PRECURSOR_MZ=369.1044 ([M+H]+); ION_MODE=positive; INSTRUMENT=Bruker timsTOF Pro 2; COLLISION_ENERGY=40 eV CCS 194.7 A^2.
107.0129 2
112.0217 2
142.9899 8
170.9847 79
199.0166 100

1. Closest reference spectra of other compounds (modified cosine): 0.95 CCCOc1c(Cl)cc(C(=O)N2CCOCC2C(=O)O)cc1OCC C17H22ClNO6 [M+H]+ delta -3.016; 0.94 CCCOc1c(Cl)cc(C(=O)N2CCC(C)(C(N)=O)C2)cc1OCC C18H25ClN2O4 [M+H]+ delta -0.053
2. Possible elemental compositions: C10H20F4N4O2S2 (+2.0 ppm), C17H21ClN2O3S (+2.7 ppm), C10H20F3N2O7P (+3.0 ppm), C13H19F2N2O6P (+6.1 ppm); 139 CHNOPSFCl formulas within 10 ppm
3. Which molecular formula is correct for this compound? C17H21ClN2O3S
4. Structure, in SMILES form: CCCOc1c(Cl)cc(C(=O)NCc2nc(C)cs2)cc1OCC
